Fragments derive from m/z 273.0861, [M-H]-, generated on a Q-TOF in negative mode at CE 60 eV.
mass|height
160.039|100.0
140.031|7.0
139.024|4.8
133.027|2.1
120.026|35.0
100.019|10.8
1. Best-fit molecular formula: C12H13F3N2O2
2. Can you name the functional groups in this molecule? amide, secondary amine, benzene ring, morpholine, trifluoromethyl
3. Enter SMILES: O=C(Nc1cccc(C(F)(F)F)c1)C1COCCN1
